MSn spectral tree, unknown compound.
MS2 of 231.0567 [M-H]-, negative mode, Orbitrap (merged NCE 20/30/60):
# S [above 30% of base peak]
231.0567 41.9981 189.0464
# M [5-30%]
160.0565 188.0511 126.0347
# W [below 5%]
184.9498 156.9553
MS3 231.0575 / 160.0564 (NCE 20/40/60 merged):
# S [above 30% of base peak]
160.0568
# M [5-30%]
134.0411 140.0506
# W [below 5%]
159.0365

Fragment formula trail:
C12H8FN2O2-, minus C2HNO2 gives C10H7FN-
{"formula": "C12H9FN2O2", "smiles": "O=C1CC(c2c[nH]c3ccc(F)cc23)C(=O)N1"}
